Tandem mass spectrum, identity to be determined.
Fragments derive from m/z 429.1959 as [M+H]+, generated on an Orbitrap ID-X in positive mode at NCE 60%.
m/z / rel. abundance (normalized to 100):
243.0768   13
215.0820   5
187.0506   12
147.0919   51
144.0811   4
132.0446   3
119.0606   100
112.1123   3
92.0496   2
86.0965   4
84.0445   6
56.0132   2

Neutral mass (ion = [M+H]+): 429.1959 - 1.0073 = 428.1886 Da.
5 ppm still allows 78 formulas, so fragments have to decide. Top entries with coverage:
C22H28N4O3S +1.0 ppm, 100%
C14H24N10O6 +1.4 ppm, 94%
C17H23F3N8O2 -2.3 ppm, 94%
Best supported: C22H28N4O3S, mass error +1.0 ppm, RDBE 11.
Assigned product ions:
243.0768 C13H11N2O3+, loss of C9H18N2S
215.0820 C12H11N2O2+, loss of C10H18N2OS
187.0506 C10H7N2O2+, loss of C12H22N2OS
147.0919 C9H11N2+, loss of C13H18N2O3S
119.0606 C7H7N2+, loss of C15H22N2O3S
86.0965 C5H12N+, loss of C17H17N3O3S
84.0445 C4H6NO+, loss of C18H23N3O2S
The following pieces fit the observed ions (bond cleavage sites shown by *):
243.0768 *CCCN1C(=O)C(O)=C(C(*)=O)C1c1ccncc1
215.0820 *CCCN1C(=O)C(O)=C(*)C1c1ccncc1
187.0506 *CN1C(=O)C(O)=C(*)C1c1ccncc1
86.0965 *CN(CC)CC
ID: CCN(CC)CCCN1C(=O)C(O)=C(C(=O)c2sc(C)nc2C)C1c1ccncc1  FORMULA: C22H28N4O3S
